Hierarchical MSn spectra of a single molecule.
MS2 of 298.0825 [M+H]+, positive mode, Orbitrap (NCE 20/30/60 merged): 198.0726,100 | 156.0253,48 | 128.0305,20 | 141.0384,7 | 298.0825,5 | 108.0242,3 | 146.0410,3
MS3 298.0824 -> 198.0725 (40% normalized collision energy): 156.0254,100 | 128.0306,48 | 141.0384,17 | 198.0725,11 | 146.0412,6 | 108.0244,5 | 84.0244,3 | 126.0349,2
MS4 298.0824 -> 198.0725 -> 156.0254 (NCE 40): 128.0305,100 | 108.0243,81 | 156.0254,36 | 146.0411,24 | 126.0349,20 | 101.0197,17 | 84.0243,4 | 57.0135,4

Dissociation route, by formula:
C13H14F2N3OS+ -(C3H4N2S)-> C10H10F2NO+ -(C3H6)-> C7H4F2NO+
formula: C13H13F2N3OS
name: 3,5-difluoro-4-(propylamino)-N-(1,3-thiazol-2-yl)benzamide
smiles: c1csc(NC(=O)c2cc(F)c(NCCC)c(F)c2)n1
